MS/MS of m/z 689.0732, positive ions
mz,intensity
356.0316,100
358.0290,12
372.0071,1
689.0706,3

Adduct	[2M+Na]+
Formula	C12H13F2N3O2S2
Precursor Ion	C24H26F4N6NaO4S4+
Rdbe	7
Instrument	Bruker timsTOF Pro 2
Collision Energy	20/40/60 eV combined
Ccs	247.9
